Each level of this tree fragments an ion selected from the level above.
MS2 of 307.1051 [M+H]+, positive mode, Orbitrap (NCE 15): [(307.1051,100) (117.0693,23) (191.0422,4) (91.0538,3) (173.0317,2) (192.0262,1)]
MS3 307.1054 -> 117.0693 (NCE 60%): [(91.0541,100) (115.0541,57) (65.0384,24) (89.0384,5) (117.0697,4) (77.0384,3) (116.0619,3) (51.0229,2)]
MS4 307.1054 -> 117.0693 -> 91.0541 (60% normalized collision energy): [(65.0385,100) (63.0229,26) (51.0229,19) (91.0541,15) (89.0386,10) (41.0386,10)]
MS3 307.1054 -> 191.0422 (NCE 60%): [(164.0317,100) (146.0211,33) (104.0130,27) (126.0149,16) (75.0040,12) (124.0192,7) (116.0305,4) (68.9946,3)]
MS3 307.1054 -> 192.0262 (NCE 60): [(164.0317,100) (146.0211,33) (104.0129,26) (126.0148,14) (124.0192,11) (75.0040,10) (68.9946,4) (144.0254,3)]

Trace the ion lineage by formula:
C16H14F3N2O+ -(C7H5F3N2O)-> C9H9+ -(C2H2)-> C7H7+
C16H14F3N2O+ -(C9H8)-> C7H6F3N2O+
C16H14F3N2O+ -(C6H10FN)-> C10H4F2NO+
What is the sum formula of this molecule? C16H13F3N2O. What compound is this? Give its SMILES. FC(F)(F)c1ccc(C2=NC(Cc3ccccc3)CO2)nc1.
